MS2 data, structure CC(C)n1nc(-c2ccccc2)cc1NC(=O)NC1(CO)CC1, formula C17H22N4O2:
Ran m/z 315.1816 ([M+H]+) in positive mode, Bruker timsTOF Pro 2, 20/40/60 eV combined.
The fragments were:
      m/e        RA     label
  315.183        90 C17H23N4O2+
  273.136        11 C14H17N4O2+
  255.125         6 C14H15N4O+
  228.114        93 C13H14N3O+
  202.135        10 C12H16N3+
  186.067       100 C10H8N3O+
  168.057         3  C10H6N3+
  160.088        38  C9H10N3+
  145.041         3
  143.061         8   C9H7N2+
  118.066         9
  116.051         4
   91.055         4
   88.077         5  C4H10NO+
   77.040         5     C6H5+
   70.067         4    C4H8N+
